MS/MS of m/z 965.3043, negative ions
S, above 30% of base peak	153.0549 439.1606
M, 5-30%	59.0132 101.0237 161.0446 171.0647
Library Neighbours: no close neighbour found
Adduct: [M+Cl]-
Formula: C42H58O23
Class: Organic oxygen compounds / Organooxygen compounds
Groups: ester; alcohol; glycoside; benzene ring
Smiles: CC(=O)OCC1OC(OC(CC(=O)OCc2ccc(OC3OC(CO)C(O)C(O)C3O)cc2)(CC(C)C)C(=O)OCc2ccc(OC3OC(CO)C(O)C(O)C3O)cc2)C(O)C(O)C1O
Name: Gymnoside III
Main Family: Orchidaceae
Instrument: Orbitrap ID-X
Collision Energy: NCE 30%
